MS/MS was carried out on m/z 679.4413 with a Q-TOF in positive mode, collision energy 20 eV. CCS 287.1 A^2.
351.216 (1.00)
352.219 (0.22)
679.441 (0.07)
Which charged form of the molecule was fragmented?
[2M+Na]+
Exact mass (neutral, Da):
328.2263
Neutral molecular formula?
C19H28N4O
Annotate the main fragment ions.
351.216 C19H28N4NaO+
